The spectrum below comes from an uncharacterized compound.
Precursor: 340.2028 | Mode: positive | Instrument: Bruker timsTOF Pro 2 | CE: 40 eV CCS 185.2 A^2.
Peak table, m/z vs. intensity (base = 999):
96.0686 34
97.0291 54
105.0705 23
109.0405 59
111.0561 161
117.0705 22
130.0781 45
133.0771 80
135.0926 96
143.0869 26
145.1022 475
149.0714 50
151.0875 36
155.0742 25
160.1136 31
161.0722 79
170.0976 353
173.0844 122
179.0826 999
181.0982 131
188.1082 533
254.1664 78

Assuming [M+H]+, what neutral mass results? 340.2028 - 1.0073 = 339.1955 Da.
Exam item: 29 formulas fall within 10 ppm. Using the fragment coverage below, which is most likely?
C17H26FN3O3 -0.9 ppm, 87%
C20H25N3O2 +2.5 ppm, 100%
C15H26ClN7 +5.0 ppm, 75%
C13H22FN9O +7.0 ppm, 66%
C17H29N3O2S -7.4 ppm, 87%
best_formula=C20H25N3O2 ppm_error=+2.5 rdbe=10
Annotated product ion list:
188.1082 C12H14NO+, loss of C8H12N2O
181.0982 C9H13N2O2+, loss of C11H13N
179.0826 C9H11N2O2+, loss of C11H15N
173.0844 C11H11NO+, loss of C9H15N2O
170.0976 C12H12N+, loss of C8H14N2O2
145.1022 C11H13+, loss of C9H13N3O2
111.0561 C5H7N2O+, loss of C15H19NO
Everything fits Cc1cc(C)c2c(c1)CN(C(=O)C1CCOC1c1nccn1C)CC2, a C20H25N3O2 molecule.
